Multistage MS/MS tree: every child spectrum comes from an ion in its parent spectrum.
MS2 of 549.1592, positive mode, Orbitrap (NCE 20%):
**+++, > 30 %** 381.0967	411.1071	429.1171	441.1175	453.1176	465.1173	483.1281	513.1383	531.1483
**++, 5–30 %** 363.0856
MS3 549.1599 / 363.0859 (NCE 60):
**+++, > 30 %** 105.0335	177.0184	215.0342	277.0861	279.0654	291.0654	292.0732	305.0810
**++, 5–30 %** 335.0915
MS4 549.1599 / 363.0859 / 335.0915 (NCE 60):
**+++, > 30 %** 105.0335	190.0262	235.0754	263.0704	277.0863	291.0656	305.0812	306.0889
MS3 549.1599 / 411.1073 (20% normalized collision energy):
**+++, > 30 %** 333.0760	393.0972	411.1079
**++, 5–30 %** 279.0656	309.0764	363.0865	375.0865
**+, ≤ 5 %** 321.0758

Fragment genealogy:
C26H29O13+, minus C5H14O7 gives C21H15O6+, minus CO gives C20H15O5+
C26H29O13+, minus C4H10O5 gives C22H19O8+
adduct: [M+H]+
formula: C26H28O13
smiles: OC1C(CO)OC(c2c(O)c(C3OCC(O)C(O)C3O)c3oc(-c4ccccc4)cc(=O)c3c2O)C(O)C1O
name: Chrysin 6-C-glucoside 8-C-arabinoside
